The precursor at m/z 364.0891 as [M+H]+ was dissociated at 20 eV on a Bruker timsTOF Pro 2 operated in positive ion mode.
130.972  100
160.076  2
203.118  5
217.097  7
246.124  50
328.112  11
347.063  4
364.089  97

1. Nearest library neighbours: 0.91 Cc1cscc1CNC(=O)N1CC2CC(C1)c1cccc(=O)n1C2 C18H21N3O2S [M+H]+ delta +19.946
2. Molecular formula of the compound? C17H18ClN3O2S
3. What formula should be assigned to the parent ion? C17H19ClN3O2S+
4. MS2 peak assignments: 347.063 C17H16ClN2O2S+, 328.112 C17H18N3O2S+, 246.124 C13H16N3O2+, 217.097 C12H13N2O2+, 130.972 C5H4ClS+
5. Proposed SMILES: O=C(NCc1ccc(Cl)s1)N1CC2CC(C1)c1cccc(=O)n1C2
